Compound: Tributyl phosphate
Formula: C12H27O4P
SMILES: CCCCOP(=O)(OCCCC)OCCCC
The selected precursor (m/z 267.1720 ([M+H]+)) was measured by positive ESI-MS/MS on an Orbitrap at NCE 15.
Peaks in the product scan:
above 30% of base peak: [98.9841; 155.0467 [C4H12O4P+]]
5-30%: [211.1094 [C8H20O4P+]]
